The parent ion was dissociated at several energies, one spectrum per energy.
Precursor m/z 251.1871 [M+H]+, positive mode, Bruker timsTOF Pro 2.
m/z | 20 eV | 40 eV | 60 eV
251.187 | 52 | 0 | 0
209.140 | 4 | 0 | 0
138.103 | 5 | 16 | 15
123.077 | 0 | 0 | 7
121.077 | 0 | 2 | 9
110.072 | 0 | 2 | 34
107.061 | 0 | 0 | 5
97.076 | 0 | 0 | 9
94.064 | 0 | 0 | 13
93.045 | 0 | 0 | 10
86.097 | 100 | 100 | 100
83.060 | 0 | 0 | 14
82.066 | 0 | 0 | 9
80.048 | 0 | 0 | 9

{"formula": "C13H22N4O", "smiles": "CC(C)N(C)CC(=O)Nc1c2c(nn1C)CCC2"}
